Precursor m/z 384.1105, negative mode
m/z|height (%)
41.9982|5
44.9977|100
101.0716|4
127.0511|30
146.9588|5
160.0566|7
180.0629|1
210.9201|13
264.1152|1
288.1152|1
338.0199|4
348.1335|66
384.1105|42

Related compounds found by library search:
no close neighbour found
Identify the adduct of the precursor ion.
[M+Cl]-
Neutral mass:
349.1413
Which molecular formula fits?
C15H19F4N3O2
Note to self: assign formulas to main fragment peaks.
348.1335 C15H18F4N3O2-; 160.0566 C10H7FN-; 127.0511 C5H7N2O2-
Identify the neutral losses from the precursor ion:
ClH (hydrogen chloride) to 348.1335
Which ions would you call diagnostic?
41.9982 = cyanate
What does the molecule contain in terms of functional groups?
amide; secondary amine; benzene ring; trifluoromethyl; aryl fluoride
Structural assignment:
CCNC(=O)CNC(=O)C(NCC(F)(F)F)c1ccc(F)cc1C
Instrument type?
Orbitrap ID-X, MSn scans merged into one pseudo-MS2
Collision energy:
NCE 15/20/40/60 merged
